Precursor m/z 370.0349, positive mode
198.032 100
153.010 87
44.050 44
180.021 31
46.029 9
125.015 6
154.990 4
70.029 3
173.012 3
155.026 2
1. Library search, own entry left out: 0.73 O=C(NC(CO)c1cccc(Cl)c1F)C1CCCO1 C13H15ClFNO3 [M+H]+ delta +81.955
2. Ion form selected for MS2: [M+H]+
3. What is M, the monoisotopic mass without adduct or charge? 369.0283
4. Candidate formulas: C9H18F2NO6PS2 (-1.4 ppm), C16H14Cl2FN3S (+1.8 ppm), C15H13Cl2N3O4 (-1.9 ppm), C18H8FNO7 (-2.3 ppm), C12H14Cl2FN3O5 (-5.0 ppm); 78 CHNOPSFCl formulas within 5 ppm
5. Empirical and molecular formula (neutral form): C15H13Cl2N3O4
6. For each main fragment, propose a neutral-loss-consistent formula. 198.032 C9H9ClNO2+; 180.021 C9H7ClNO+; 153.010 C8H6ClO+; 46.029 CH4NO+; 44.050 C2H6N+
7. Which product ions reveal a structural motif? 125.015 = chlorobenzyl
8. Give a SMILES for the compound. NCCOc1ccc(Cl)cc1C(=O)Nc1ccc([N+](=O)[O-])cc1Cl
9. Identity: 2-(2-aminoethoxy)-5-chloro-N-(2-chloro-4-nitrophenyl)benzamide
10. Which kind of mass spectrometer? Orbitrap ID-X
11. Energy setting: NCE 30
